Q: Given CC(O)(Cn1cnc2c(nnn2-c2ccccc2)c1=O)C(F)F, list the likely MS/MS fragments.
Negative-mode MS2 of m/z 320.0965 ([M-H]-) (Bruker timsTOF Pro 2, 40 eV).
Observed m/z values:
LARGE, over 30%: 65.0137; 183.0396; 184.0503; 212.0575. MEDIUM, 5 to 30%: 107.0125.
CCS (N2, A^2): 181.7
